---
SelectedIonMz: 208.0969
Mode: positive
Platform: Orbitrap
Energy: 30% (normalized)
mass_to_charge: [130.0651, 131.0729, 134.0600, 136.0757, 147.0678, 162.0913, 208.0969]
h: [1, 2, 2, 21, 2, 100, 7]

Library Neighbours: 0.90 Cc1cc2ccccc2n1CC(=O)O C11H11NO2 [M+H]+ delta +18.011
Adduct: [M+H]+
Candidate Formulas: C11H13NO3 (+0.4 ppm), C9H15F2NS (+1.4 ppm), C6H14ClN5O (+4.5 ppm)
Formula: C11H13NO3
Fragments: 162.0913 C10H12NO+; 136.0757 C8H10NO+
Smiles: COc1ccc2c(c1)NC(C(=O)O)CC2
